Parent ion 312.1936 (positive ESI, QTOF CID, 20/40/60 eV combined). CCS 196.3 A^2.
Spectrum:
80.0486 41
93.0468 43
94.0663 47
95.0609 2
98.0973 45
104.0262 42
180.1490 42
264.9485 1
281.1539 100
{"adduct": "[M+H]+", "neutral_mass": "311.1858", "precursor_ion": "C16H22N7+", "fragments": "281.1539 C15H17N6+, 104.0262 C5H2N3+, 98.0973 C6H12N+, 94.0663 C6H8N+, 93.0468 C5H5N2+", "neutral_losses": "CH5N (methylamine) to 281.1539", "formula": "C16H21N7", "rdbe": "10", "groups": "tertiary amine; aniline nitrogen; nitrile; piperidine; pyrazole", "smiles": "CN1CCCC(CNc2cnc(C#N)cn2)C1c1ccnn1C"}
